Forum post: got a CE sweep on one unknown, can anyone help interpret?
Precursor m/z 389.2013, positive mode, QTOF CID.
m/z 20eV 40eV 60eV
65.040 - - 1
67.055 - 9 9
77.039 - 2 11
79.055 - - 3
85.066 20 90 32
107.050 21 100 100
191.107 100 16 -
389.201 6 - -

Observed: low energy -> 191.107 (C12H15O2+) base peak; high energy -> 107.050 (C7H7O+) base peak.
- Precursor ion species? [M+H]+
- What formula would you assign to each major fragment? 191.107 C12H15O2+; 107.050 C7H7O+; 85.066 C5H9O+; 77.039 C6H5+
- Deduce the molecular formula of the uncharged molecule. C20H28N4O2S
- SMILES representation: c1cc(CN2CCN(c3nc(CC)ns3)CC2)ccc1OCC1CCCO1
